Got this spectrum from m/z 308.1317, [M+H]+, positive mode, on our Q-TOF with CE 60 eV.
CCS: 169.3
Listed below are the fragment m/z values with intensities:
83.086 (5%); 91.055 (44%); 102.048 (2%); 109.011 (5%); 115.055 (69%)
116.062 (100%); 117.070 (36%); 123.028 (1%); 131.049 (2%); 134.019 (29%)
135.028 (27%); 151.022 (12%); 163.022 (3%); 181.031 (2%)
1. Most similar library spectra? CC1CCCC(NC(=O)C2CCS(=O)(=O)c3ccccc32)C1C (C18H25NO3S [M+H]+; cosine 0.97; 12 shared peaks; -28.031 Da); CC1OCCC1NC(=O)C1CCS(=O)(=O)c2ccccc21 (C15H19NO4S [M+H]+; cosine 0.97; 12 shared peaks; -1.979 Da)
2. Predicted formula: C16H21NO3S
3. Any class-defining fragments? 91.055 = benzyl/tropylium
4. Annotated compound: N-(1-methylcyclopentyl)-1,1-dioxo-3,4-dihydro-2H-1lambda6-benzothiopyran-4-carboxamide
5. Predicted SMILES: CC1(NC(=O)C2CCS(=O)(=O)c3ccccc32)CCCC1
